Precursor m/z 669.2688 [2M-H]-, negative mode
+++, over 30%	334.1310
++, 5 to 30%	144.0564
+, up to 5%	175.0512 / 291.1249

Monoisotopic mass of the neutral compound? 335.1382
Which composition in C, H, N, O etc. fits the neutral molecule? C18H17N5O2
Label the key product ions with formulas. 334.1310 C18H16N5O2-; 144.0564 C8H6N3-
Best-matching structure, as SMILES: c1ccc(C(=O)N(C)C)cc1NC(=O)c1cccc(-c2ncn[nH]2)c1
Which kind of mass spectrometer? Bruker timsTOF Pro 2
CE: 60 eV
CCS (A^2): 272.3
